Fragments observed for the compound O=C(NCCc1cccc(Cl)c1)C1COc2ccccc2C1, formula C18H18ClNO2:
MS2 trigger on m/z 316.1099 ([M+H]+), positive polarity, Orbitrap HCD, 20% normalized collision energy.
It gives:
# over 30%
133.0647,156.0572,316.1097
# 5 to 30%
139.0308,179.0702
# up to 5%
105.0697,161.0595
